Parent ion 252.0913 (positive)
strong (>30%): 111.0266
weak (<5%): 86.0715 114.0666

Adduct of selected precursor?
[M+H]+
Molecular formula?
C10H13N5OS
Unsaturation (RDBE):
7
Inferred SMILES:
CC(c1cccs1)N(C)C(=O)Cn1cnnn1
Instrument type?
Orbitrap ID-X
Which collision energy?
NCE 15%
